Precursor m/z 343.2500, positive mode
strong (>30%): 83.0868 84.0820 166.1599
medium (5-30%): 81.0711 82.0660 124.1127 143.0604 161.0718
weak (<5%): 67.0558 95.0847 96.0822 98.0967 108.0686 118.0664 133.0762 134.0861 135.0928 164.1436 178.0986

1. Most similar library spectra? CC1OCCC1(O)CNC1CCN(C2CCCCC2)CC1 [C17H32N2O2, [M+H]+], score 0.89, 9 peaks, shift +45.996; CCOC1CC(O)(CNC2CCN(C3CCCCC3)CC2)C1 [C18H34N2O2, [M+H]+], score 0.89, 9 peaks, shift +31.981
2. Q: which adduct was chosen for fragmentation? [M+H]+
3. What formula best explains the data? C20H30N4O
4. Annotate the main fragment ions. 166.1599 C11H20N+, 161.0718 C9H9N2O+, 143.0604 C9H7N2+, 124.1127 C8H14N+, 84.0820 C5H10N+, 83.0868 C6H11+, 82.0660 C5H8N+, 81.0711 C6H9+
5. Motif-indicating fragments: 84.0820 = tetrahydropyridinium (piperidine type)
6. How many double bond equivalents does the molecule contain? 8
7. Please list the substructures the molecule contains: tertiary amine; aniline nitrogen; urea; benzene ring; piperidine
8. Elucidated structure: NC(=O)N1CCc2ccc(NC3CCN(C4CCCCC4)CC3)cc21
9. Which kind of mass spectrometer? Bruker timsTOF Pro 2
10. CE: 60 eV
11. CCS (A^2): 182.7
